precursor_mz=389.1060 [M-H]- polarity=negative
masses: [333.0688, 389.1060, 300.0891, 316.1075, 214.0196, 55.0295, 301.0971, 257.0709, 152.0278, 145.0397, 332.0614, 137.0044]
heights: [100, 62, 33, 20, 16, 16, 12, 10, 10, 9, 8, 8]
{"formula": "C21H18N4O2S", "precursor_ion": "C21H17N4O2S-", "fragments": "145.0397 C8H5N2O-", "smiles": "c1ccc2nc(-c3sc(NC)nc3C)n(-c3ccc(C(C)=O)cc3)c(=O)c2c1", "name": "3-(4-acetylphenyl)-2-[4-methyl-2-(methylamino)-1,3-thiazol-5-yl]-4(3H)-quinazolinone", "instrument": "Orbitrap ID-X", "collision_energy": "stepped or merged NCE 20/30/60"}
